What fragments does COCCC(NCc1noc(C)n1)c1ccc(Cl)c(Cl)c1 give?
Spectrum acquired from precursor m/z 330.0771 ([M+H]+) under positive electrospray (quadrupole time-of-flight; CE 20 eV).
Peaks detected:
- strong (over 30%): 114.0666 [C4H8N3O+]	158.9766 [C7H5Cl2+]	172.9921 [C8H7Cl2+]	184.9922 [C9H7Cl2+]	187.0077 [C9H9Cl2+]
- medium (5 to 30%): 199.0079 [C10H9Cl2+]	217.0183 [C10H11Cl2O+]	330.0772 [C14H18Cl2N3O2+]
- weak (up to 5%): 126.0668 [C5H8N3O+]
Ion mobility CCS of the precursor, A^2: 175.0
